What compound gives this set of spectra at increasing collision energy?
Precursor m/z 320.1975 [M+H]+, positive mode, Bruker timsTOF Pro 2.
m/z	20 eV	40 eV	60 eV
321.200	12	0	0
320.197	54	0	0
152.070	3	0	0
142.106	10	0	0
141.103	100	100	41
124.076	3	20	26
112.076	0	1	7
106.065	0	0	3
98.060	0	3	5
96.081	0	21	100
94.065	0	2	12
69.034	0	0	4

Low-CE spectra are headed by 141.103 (C7H13N2O+); high-CE spectra are headed by 96.081 (C6H10N+).
Give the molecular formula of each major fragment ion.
141.103 C7H13N2O+; 124.076 C7H10NO+; 96.081 C6H10N+; 94.065 C6H8N+
Elemental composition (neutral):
C17H25N3O3
Identify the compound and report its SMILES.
COc1ccc(CCNC(=O)C(C)N2CCC(C(N)=O)C2)cc1
